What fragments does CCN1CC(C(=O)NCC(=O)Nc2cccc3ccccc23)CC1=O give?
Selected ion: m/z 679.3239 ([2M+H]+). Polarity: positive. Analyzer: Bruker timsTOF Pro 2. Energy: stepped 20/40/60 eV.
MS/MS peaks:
peak 140.0717 6 (C7H10NO2+)
peak 144.0817 16 (C10H10N+)
peak 169.0979 28 (C8H13N2O2+)
peak 197.0930 44 (C9H13N2O3+)
peak 283.1070 2 (C16H15N2O3+)
peak 340.1655 100 (C19H22N3O3+)
peak 679.3240 4
Collision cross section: 237.8
